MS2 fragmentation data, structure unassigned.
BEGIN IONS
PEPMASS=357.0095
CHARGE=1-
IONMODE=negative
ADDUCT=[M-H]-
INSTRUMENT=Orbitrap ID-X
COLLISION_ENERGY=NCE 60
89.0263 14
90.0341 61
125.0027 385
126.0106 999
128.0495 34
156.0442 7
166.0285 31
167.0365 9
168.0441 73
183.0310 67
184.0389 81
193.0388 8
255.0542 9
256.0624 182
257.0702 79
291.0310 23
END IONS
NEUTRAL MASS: 358.0179
PRECURSOR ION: C17H10ClN2O3S-
FRAGMENTS: 168.0441 C11H6NO-, 90.0341 C6H4N-
FORMULA: C17H11ClN2O3S
RDBE: 13
GROUPS: lactam; aniline nitrogen; sulfonamide; benzene ring; aryl chloride
SMILES: c1cc2c3c(cc(S(=O)(=O)Nc4ccccc4Cl)cc3c1)C(=O)N2
